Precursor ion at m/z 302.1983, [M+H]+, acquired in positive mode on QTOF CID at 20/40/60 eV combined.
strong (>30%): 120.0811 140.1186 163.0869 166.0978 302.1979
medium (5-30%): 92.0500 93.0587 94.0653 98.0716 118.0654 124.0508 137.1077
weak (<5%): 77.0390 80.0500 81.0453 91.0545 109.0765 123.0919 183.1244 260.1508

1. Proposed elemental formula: C16H23N5O
2. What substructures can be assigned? urea; pyridine; pyrazole
3. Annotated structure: CC(Cc1cccnc1)NC(=O)Nc1cn(C)nc1C(C)C
